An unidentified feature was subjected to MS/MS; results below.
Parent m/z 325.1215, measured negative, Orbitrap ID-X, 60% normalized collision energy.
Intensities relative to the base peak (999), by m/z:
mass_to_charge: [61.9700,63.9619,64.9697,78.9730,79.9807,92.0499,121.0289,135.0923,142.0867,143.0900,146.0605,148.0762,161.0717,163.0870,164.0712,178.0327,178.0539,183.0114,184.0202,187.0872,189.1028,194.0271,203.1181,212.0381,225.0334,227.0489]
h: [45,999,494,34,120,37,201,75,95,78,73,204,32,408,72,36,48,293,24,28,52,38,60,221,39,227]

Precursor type [M-H]-; M(neutral) = 325.1215 + 1.0073 = 326.1288 Da.
Candidates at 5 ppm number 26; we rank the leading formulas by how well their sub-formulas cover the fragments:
C15H22N2O4S -3.8 ppm, 97%
C9H23N6O3PS -0.7 ppm, 93%
C11H18N8O2S +4.4 ppm, 75%
The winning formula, C15H22N2O4S, shows a -3.8 ppm deviation and RDBE 6.
Identify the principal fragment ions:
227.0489 C9H11N2O3S-, loss of C6H10O
212.0381 C9H10NO3S-, loss of C6H11NO
183.0114 C8H7O3S-, loss of C7H14N2O
64.9697 HO2S-, loss of C15H20N2O2
63.9619 O2S-, loss of C15H21N2O2
Fragment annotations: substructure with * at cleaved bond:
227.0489 *NS(=O)(=O)c1cccc(C(=O)N(C)C)c1
212.0381 *S(=O)(=O)c1cccc(C(=O)N(C)C)c1
The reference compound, CN(C)C(=O)c1cccc(S(=O)(=O)NC2CCCOCC2)c1, has the formula C15H22N2O4S.
